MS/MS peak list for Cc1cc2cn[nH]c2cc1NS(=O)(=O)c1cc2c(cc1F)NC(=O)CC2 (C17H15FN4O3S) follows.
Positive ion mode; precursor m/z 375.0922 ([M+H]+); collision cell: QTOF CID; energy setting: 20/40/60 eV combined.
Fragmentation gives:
mz = 375.0930 120.0688 146.0718 147.0791 119.0610 130.0530 103.0421 93.0578 129.0452
Abundance = 100 68 56 31 19 8 6 5 4
